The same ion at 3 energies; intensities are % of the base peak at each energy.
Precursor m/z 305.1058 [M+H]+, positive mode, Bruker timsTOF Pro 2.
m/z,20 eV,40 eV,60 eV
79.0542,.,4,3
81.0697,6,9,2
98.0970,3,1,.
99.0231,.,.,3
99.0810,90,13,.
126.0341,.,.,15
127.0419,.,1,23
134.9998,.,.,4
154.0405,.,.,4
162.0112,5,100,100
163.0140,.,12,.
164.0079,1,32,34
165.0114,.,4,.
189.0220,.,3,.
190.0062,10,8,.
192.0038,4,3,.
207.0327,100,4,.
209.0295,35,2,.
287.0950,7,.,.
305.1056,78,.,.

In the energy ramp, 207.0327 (C10H8ClN2O+) starts as the base peak and 162.0112 (C9H5ClN+) ends as it.
Q: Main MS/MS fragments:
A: 207.0327 C10H8ClN2O+, 190.0062 C10H5ClNO+, 162.0112 C9H5ClN+, 127.0419 C9H5N+, 126.0341 C9H4N+, 99.0810 C6H11O+
Q: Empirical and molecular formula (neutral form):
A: C16H17ClN2O2
Q: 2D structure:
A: CC1(CNC(=O)c2ccc3ccc(Cl)cc3n2)CCCO1
